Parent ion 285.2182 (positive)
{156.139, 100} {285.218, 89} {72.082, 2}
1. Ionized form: [M+H]+
2. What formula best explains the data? C15H28N2O3
3. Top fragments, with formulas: 156.139 C9H18NO+
4. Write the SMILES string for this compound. COCC1CCCN(C(C)C(=O)NCC2CCCO2)C1
5. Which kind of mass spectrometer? Bruker timsTOF Pro 2
6. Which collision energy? 20 eV
7. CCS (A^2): 173.8
